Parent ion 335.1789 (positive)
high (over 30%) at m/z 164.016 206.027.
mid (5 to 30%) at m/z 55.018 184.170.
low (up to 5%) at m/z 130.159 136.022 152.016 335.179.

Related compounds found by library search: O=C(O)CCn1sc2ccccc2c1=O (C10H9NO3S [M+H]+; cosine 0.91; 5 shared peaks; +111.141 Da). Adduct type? [M+H]+. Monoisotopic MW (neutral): 334.1715. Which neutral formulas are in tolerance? C18H26N2O2S (+0.4 ppm), C8H24F2N8O2S (+1.6 ppm), C13H21F3N6O (-3.8 ppm), C20H27ClO2 (+5.0 ppm); 20 CHNOPSFCl formulas within 5 ppm. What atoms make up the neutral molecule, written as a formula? C18H26N2O2S. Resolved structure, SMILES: O=C(CCn1c(=O)sc2ccccc21)N(CCCC)CCCC. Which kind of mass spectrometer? Orbitrap ID-X. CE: NCE 30.
